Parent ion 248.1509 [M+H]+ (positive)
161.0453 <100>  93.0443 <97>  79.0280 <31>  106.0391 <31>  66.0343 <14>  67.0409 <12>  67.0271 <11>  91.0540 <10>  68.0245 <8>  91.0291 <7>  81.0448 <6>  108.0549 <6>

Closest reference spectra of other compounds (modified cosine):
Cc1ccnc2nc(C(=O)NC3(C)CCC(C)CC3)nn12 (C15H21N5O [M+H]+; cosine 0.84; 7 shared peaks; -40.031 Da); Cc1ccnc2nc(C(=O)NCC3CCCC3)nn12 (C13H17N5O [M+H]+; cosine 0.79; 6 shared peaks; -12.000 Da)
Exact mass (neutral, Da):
247.1433
What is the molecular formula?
C12H17N5O
Formula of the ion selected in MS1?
C12H18N5O+
Fragment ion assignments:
161.0453 C7H5N4O+; 67.0409 C4H5N+; 66.0343 C4H4N+
Proposed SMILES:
CCC(C)(C)NC(=O)c1nc2nccc(C)n2n1
MS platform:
Bruker timsTOF Pro 2
Which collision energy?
60 eV
CCS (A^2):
160.2
